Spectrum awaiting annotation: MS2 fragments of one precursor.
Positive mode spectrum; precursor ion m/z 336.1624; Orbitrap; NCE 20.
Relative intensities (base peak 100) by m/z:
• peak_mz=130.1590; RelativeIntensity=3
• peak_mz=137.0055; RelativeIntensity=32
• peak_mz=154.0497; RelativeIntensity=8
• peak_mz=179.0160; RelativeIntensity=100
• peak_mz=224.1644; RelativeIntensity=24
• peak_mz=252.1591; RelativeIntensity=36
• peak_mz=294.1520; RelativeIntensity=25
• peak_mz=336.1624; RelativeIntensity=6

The [M+H]+ assignment implies a neutral mass of 336.1624 - 1.0073 = 335.1551 Da.
Candidate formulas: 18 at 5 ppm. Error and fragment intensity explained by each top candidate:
C10H21N7O6 -0.6 ppm, 60%
C18H25NO3S -1.2 ppm, 100%
C12H24F3NO6 -1.3 ppm, 45%
C16H19F2N5O -1.9 ppm, 56%
m/z 252.1591: C14H22NO3+ (C18H25NO3S); unassigned (C10H21N7O6).
Chosen: C18H25NO3S. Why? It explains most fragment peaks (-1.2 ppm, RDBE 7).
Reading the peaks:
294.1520 C16H24NO2S+, loss of C2H2O
252.1591 C14H22NO3+, loss of C4H4S
224.1644 C13H22NO2+, loss of C5H4OS
179.0160 C9H7O2S+, loss of C9H19NO
154.0497 C7H8NO3+, loss of C11H18S
137.0055 C7H5OS+, loss of C11H21NO2
130.1590 C8H20N+, loss of C10H6O3S
Portions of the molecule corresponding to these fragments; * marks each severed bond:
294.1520 *C1=C(O)C(=O)N(CC(CC)CCCC)C1c1cccs1
252.1591 *C1C(C(C)=O)=C(O)C(=O)N1CC(CC)CCCC
179.0160 *C(O)=C(C(C)=O)C(*)c1cccs1
154.0497 *CN1C(=O)C(O)=C(C(C)=O)C1*
Spectrum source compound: CCCCC(CC)CN1C(=O)C(O)=C(C(C)=O)C1c1cccs1, C18H25NO3S.
